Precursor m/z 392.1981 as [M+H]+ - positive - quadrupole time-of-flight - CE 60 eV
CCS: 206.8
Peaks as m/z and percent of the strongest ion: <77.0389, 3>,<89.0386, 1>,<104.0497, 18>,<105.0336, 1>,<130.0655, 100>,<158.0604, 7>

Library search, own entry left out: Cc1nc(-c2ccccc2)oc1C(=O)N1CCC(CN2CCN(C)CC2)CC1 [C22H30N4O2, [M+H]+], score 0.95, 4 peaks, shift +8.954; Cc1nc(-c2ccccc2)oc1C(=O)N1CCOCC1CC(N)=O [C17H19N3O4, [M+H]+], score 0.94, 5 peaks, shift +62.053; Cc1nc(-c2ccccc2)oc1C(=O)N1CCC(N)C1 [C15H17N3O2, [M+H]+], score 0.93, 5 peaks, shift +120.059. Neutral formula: C23H25N3O3. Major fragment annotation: 158.0604 C10H8NO+, 130.0655 C9H8N+, 104.0497 C7H6N+. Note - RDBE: 13. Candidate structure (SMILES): Cc1nc(-c2ccccc2)oc1C(=O)N1CCN(CCOc2ccccc2)CC1.
